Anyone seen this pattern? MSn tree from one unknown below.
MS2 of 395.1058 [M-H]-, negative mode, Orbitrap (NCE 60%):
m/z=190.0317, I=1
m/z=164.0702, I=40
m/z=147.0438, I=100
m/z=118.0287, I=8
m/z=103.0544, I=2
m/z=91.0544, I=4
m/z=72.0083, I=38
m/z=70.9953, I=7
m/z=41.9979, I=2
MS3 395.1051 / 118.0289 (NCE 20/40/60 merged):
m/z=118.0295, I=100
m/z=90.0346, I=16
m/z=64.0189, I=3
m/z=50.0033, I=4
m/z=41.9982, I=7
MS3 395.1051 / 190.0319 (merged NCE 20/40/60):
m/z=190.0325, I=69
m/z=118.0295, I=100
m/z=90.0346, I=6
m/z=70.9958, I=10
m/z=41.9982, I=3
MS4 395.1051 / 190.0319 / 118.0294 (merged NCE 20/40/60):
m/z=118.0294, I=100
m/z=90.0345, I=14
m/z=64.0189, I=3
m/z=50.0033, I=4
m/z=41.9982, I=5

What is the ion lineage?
C21H19N2O4S-, minus C11H11NO3 gives C10H8NOS-
Molecular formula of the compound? C21H20N2O4S. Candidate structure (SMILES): COc1ccccc1-c1nc(CC(=O)NC(Cc2ccccc2)C(=O)O)cs1.
